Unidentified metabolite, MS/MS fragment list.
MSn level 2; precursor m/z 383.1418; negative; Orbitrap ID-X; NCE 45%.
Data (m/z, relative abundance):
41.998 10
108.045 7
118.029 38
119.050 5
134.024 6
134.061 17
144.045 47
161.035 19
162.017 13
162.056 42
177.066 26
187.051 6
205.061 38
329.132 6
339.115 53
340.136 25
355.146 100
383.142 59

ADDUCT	[M-H]-
FORMULA	C21H21FN2O4
SMILES	CC1Oc2c(cccc2C(=O)NC2(c3ccc(F)cc3)CCOCC2)NC1=O
